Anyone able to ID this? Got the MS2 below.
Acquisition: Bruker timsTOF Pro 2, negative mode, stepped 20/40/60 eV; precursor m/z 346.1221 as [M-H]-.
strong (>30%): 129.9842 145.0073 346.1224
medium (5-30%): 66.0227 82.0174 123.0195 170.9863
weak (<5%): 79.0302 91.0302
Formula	C17H21N3O3S
Smiles	CC(NC(=O)CS(=O)(=O)c1ncc[nH]1)c1ccc2c(c1)CCCC2
